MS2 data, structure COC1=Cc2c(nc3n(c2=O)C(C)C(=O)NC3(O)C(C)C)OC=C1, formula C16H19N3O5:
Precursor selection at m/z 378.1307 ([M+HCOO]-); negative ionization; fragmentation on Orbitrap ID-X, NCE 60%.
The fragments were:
-----
274.0457 = 0.199
273.0378 = 0.216
258.0508 = 0.420
246.0510 = 0.412
245.0536 = 0.185
243.0272 = 0.090
231.0401 = 0.313
230.0319 = 0.097
215.0455 = 0.520
203.0455 = 0.307
191.0457 = 0.171
187.0508 = 0.248
176.0222 = 1.000
133.0167 = 0.104
44.9979 = 0.172
41.9982 = 0.295
-----
